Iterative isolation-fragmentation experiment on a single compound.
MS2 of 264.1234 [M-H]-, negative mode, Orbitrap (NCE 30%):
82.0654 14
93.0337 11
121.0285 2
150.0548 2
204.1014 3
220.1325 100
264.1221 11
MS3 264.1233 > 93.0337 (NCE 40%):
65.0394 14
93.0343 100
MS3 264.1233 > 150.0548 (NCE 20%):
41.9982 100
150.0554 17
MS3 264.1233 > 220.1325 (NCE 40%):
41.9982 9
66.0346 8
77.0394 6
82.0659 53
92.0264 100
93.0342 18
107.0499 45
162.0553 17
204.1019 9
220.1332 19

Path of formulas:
C14H18NO4- -(C8H13NO3)-> C6H5O-
- Chemical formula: C14H19NO4
- What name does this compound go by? N-(3-methoxybenzoyl)leucine
- Give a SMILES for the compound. COc1cccc(C(=O)NC(CC(C)C)C(=O)O)c1
